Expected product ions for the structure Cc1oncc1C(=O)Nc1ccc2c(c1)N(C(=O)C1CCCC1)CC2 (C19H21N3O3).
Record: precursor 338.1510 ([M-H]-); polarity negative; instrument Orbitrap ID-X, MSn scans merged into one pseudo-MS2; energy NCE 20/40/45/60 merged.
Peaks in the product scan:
MZ	rel_int
65.998	4
82.029	100
131.061	4
133.077	26
229.135	26
338.151	62
